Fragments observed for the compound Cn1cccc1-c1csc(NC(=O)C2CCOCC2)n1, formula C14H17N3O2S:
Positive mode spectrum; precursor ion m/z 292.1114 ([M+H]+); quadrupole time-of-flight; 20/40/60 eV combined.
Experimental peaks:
180.060 100 C8H10N3S+
292.112 57 C14H18N3O2S+
138.038 13
94.065 12 C6H8N+
153.049 9 C7H9N2S+
85.065 5 C5H9O+
126.038 3
105.058 3
97.011 3
67.055 3 C5H7+
121.076 2
165.036 2
Collision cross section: 168.5
